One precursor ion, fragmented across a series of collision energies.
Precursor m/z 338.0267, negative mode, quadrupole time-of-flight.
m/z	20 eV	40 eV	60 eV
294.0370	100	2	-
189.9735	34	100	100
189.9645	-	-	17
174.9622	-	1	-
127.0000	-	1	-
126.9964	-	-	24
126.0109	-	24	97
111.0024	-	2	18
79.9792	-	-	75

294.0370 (C14H13ClNO2S-) dominates at low energy and 189.9735 (C6H5ClNO2S-) at high energy.
Adduct: [M-H]-
Formula: C15H14ClNO4S
Smiles: O=S(=O)(NCc1ccccc1CC(=O)O)c1ccc(Cl)cc1
